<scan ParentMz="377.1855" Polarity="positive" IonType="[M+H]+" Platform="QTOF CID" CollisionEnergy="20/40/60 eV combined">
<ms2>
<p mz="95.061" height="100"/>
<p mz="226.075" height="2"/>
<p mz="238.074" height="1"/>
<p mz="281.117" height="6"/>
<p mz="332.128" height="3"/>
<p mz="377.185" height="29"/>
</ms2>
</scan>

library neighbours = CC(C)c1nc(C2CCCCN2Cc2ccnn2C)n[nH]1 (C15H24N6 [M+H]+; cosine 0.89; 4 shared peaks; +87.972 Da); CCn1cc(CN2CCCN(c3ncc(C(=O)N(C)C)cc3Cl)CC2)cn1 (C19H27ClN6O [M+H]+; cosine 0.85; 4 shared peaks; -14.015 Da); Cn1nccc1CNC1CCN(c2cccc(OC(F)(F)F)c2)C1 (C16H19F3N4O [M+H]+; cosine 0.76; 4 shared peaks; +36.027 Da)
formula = C18H25ClN6O
fragments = 281.117 C13H18ClN4O+; 95.061 C5H7N2+
smiles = C1CCN(Cc2cnn(C)c2)CCN1c1ncc(C(=O)N(C)C)cc1Cl
